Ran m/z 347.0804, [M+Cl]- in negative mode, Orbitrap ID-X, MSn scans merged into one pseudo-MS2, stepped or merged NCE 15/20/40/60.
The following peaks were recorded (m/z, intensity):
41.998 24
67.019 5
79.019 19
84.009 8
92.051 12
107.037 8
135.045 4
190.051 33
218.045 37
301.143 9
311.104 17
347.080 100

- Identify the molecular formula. C17H16N2O4
- Propose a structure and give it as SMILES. O=C(NCC(O)c1ccc(-c2ccco2)o1)Nc1ccccc1
